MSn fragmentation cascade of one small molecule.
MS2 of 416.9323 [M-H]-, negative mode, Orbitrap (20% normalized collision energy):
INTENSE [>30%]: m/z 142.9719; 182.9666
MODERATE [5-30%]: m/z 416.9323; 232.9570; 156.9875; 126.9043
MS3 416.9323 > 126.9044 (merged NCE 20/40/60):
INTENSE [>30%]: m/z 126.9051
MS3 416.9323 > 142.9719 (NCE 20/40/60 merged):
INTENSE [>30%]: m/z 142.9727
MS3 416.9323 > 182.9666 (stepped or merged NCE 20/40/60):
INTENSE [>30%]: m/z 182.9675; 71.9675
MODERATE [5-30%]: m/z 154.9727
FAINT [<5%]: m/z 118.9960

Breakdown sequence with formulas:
C14H11ClIN2OS- -(C14H11ClN2OS)-> I-
C14H11ClIN2OS- -(C8H7IN2O)-> C6H4ClS-
Candidate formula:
C14H12ClIN2OS
Name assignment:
2-[(4-chlorophenyl)sulfanyl]-N-(5-iodo-3-methyl-2-pyridinyl)acetamide
Inferred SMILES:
Cc1cc(I)cnc1NC(=O)CSc1ccc(Cl)cc1
